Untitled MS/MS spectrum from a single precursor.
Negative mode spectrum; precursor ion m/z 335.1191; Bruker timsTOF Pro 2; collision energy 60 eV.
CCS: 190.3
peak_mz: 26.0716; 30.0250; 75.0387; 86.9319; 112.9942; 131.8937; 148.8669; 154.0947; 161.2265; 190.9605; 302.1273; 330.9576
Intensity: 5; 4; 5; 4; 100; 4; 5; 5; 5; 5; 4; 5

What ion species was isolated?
[M-H]-
Give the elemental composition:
C15H20N4O3S
What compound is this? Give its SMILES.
Cc1nc(-c2c(C)noc2C)sc1C(=O)NC(C)(C)CC(N)=O
